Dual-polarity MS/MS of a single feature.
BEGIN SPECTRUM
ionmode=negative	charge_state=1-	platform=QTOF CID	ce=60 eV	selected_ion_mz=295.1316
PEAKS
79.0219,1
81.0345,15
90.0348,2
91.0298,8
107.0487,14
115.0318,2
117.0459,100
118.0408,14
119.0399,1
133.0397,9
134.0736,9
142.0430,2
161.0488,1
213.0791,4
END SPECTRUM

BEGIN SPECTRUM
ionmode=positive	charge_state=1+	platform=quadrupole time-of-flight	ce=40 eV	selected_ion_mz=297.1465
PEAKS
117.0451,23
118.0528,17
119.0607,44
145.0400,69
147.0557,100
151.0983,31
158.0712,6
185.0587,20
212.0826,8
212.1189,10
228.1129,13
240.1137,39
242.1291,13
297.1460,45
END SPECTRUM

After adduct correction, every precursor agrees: 296.1389 from 295.1316 as [M-H]-, 296.1392 from 297.1465 as [M+H]+.
- Molecular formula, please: C15H16N6O
- Assign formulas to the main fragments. from the [M-H]- precursor, 134.0736 C7H8N3-, 118.0408 C6H4N3-, 117.0459 C7H5N2-, 91.0298 C5H3N2-, 81.0345 C5H5O-
- Structure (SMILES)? O=C(c1ccc2nccn2c1)N1CCCCC1c1nc[nH]n1
- What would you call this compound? 1-{imidazo[1,2-a]pyridine-6-carbonyl}-2-(1H-1,2,4-triazol-3-yl)piperidine
